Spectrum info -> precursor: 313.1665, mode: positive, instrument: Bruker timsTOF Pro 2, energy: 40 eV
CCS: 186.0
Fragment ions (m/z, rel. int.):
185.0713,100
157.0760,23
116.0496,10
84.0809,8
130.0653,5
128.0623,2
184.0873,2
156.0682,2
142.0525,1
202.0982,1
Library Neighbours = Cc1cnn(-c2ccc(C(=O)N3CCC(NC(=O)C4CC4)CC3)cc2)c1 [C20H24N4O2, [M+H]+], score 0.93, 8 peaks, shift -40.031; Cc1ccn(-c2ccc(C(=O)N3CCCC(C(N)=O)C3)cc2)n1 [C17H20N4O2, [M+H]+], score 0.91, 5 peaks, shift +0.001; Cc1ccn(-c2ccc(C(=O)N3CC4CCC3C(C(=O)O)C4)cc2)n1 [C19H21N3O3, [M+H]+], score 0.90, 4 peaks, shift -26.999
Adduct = [M+H]+
Formula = C17H20N4O2
Groups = amide, lactam, benzene ring, pyrazole
Smiles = Cc1ccn(-c2ccc(C(=O)NC3CCCCNC3=O)cc2)n1
